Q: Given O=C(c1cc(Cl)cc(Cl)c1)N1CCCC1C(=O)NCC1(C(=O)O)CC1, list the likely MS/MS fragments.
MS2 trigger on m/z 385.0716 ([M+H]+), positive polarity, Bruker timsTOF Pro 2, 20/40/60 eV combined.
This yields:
144.9609	18	C6H3Cl2+
172.9559	100	C7H3Cl2O+
242.0137	60	C11H10Cl2NO+
270.0084	23	C12H10Cl2NO2+
CCS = 192.4
